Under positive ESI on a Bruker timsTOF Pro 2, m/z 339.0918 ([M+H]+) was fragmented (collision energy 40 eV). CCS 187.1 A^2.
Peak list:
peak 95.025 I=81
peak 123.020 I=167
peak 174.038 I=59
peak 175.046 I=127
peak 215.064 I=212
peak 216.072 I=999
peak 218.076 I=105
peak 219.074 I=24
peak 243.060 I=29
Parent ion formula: C17H15N4O2S+
Which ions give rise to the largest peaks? 216.072 C12H12N2S+; 215.064 C12H11N2S+; 123.020 C5H3N2O2+
Fragment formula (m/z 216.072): C12H12N2S+
The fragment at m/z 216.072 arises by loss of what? C5H3N2O2
Give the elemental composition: C17H14N4O2S
Double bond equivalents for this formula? 13
Structure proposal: Cc1nc(-c2ccc3c(c2)CCN3C(=O)c2ccc(=O)[nH]n2)cs1
